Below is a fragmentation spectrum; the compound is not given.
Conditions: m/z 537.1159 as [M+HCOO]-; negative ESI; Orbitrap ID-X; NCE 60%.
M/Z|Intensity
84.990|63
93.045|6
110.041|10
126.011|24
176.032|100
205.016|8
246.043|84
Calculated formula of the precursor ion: C24H21ClF3N4O5-. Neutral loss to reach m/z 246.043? C12H12F3NO4. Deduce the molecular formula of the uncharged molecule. C23H20ClF3N4O3. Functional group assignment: amide, aniline nitrogen, benzene ring, piperidine, trifluoromethyl, aryl chloride. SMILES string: O=C(Nc1ccc(OC(F)(F)F)cc1)C1CCCN(c2ccc(=O)n(-c3cccc(Cl)c3)n2)C1. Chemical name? 1-[1-(3-chlorophenyl)-6-oxo-1,6-dihydropyridazin-3-yl]-N-[4-(trifluoromethoxy)phenyl]piperidine-3-carboxamide.
